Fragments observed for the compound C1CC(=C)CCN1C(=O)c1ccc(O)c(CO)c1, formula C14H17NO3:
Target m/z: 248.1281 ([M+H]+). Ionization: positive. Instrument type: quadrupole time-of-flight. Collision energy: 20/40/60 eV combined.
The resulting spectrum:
strong (>30%): 77.0396 133.0293 230.1183 248.1291
medium (5-30%): 105.0343 151.0394 162.0559
weak (<5%): 81.0707 201.0924
